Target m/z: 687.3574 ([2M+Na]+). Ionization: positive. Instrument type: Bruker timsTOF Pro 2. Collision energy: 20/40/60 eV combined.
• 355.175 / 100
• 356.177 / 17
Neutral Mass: 332.1848
Formula: C17H24N4O3
Fragments: 355.175 C17H24N4NaO3+
